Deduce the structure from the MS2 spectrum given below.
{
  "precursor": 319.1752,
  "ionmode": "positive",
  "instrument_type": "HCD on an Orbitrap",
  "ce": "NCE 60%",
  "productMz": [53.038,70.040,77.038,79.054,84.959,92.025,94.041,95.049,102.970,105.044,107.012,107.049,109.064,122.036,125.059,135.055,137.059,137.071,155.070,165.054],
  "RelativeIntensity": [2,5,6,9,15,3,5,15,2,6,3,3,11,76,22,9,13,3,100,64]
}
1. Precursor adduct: [M+H]+
2. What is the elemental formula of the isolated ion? C16H23N4O3+
3. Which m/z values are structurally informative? 77.038 = phenyl
4. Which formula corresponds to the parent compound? C16H22N4O3
5. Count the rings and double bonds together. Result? 8
6. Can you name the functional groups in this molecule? amide; methoxy; benzene ring
7. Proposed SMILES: COc1cc(OC)cc(C(=O)NC(Cn2nccn2)C(C)C)c1
